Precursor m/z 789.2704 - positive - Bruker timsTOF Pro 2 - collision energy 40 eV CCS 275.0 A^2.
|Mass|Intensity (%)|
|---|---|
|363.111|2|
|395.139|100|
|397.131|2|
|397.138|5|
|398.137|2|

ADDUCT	[2M+H]+
FORMULA	C17H22N4O5S
